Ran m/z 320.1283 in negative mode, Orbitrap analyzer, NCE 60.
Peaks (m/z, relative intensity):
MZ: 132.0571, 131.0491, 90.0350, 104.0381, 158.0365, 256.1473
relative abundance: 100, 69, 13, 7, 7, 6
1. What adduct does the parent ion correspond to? [M+Cl]-
2. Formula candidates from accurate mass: C15H19N5O (-0.2 ppm), C11H24FNO6 (+0.5 ppm), C7H21ClFN9 (-1.2 ppm), C12H20FN5O2 (-4.2 ppm), C10H19F4N5 (+4.3 ppm); 7 CHNOPSFCl formulas within 5 ppm
3. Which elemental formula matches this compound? C15H19N5O
4. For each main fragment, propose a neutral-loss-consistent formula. 90.0350 C6H4N-
5. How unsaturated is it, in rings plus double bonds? 9
6. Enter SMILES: O=C(CC1CCCCC1)Nc1cccc(-n2cnnn2)c1
7. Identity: 2-CYCLOHEXYL-N-[3-(1H-1,2,3,4-TETRAAZOL-1-YL)PHENYL]ACETAMIDE
